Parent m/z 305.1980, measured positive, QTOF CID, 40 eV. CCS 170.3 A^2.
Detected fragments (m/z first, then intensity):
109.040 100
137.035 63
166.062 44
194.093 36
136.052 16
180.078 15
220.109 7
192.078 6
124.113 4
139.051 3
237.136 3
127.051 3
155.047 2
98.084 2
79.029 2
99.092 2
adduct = [M+H]+
precursor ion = C16H25N4O2+
fragments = 220.109 C11H14N3O2+, 194.093 C9H12N3O2+, 192.078 C9H10N3O2+, 180.078 C8H10N3O2+, 166.062 C7H8N3O2+, 137.035 C6H5N2O2+, 136.052 C6H6N3O+, 109.040 C5H5N2O+
formula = C16H24N4O2
rdbe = 7
smiles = COc1cncc(C(=O)N2CCCN(CC3CCC3)CC2)n1
